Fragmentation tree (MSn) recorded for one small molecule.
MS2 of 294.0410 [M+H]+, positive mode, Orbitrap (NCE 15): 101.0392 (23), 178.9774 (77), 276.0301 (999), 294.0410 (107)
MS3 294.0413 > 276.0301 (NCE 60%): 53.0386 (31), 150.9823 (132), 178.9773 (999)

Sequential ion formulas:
C11H11F3NO3S+ -(H2O)-> C11H9F3NO2S+
{"formula": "C11H10F3NO3S", "smiles": "O=C(NCC1(C(=O)O)CC1)c1cscc1C(F)(F)F", "name": "1-({[4-(trifluoromethyl)thiophen-3-yl]formamido}methyl)cyclopropane-1-carboxylic acid"}
